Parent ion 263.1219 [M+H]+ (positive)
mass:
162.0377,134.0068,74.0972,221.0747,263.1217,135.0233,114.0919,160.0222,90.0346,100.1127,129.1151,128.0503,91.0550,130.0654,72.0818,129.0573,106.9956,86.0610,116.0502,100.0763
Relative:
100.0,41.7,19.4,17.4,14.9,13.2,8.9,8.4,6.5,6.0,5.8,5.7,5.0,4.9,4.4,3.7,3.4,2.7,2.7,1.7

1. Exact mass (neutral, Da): 262.1140
2. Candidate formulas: C14H18N2OS (+2.4 ppm), C16H16F2O (-8.8 ppm), C6H17ClF2N6O (+9.8 ppm), C8H18ClF3N4 (-9.9 ppm); 20 CHNOPSFCl formulas within 10 ppm
3. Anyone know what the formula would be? C14H18N2OS
4. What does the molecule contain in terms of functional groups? amide, nitrile, thioether, benzene ring
5. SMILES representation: CC(Sc1cccc(C#N)c1)C(=O)N(C)C(C)C
6. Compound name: 2-[(3-cyanophenyl)sulfanyl]-N-methyl-N-(propan-2-yl)propanamide
7. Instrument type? Bruker timsTOF Pro 2
8. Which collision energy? stepped 20/40/60 eV
9. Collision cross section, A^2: 160.1
